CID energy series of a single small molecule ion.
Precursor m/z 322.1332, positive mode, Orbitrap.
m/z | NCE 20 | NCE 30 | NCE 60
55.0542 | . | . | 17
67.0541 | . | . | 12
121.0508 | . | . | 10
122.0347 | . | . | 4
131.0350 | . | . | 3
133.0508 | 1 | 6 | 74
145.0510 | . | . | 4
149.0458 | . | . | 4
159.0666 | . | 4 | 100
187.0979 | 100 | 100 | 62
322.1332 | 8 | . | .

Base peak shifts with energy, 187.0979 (C10H11N4+) first, then 159.0666 (C8H7N4+) at the top of the ramp.
Q: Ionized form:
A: [M+H]+
Q: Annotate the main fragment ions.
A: 187.0979 C10H11N4+, 159.0666 C8H7N4+, 133.0508 C6H5N4+, 67.0541 C5H7+, 55.0542 C4H7+
Q: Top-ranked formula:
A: C14H19N5O2S
Q: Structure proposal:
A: CN(C1CCCN(c2nccc(C#N)n2)C1)S(=O)(=O)C1CC1
